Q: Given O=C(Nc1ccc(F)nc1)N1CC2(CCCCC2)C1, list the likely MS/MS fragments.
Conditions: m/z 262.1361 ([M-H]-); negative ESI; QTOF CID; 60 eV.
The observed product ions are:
137.0167/1.00[C6H2FN2O-] 65.9970/0.27[C3NO-] 117.0074/0.19 89.0133/0.11[C5HN2-]
CCS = 175.9
